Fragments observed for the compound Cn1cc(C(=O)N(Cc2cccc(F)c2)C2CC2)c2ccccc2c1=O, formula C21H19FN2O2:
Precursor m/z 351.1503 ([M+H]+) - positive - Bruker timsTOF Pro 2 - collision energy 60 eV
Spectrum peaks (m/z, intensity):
0-5% | 227.0823, 186.0918, 128.0501
5-30% | 143.0370, 117.0343, 115.0418, 103.0546, 83.0299
30-100% | 186.0557, 158.0607, 131.0496, 130.0658, 109.0452, 89.0391
Ion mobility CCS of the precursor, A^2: 181.3
